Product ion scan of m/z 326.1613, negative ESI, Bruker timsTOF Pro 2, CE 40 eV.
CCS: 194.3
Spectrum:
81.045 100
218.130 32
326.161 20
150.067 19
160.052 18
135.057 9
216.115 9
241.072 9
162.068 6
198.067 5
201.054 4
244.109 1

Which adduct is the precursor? [M-H]-. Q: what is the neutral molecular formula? C17H21N5O2. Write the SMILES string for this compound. Cc1nc(C(=O)Nc2cc(C(N)=O)ccc2N2CCCCC2)c[nH]1.
